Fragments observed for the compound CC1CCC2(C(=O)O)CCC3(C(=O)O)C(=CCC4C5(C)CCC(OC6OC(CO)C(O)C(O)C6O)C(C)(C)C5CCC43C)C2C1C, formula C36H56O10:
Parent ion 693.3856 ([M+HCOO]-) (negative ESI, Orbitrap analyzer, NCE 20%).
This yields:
+++ [> 30 %] | 603.3882 [C35H55O8-]
++ [5–30 %] | 647.3771 [C36H55O10-]
+ [≤ 5 %] | 279.0851
